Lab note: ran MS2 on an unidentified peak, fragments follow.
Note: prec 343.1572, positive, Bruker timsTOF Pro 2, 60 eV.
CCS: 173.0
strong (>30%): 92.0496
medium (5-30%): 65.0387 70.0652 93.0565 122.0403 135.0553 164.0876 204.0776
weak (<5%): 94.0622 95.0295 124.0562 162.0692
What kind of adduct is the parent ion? [M+H]+
Formula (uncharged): C18H19FN4O2
Proposed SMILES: O=C(NCc1ccccn1)NC1CCCN(c2cccc(F)c2)C1=O
Compound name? 3-[1-(3-fluorophenyl)-2-oxopiperidin-3-yl]-1-[(pyridin-2-yl)methyl]urea
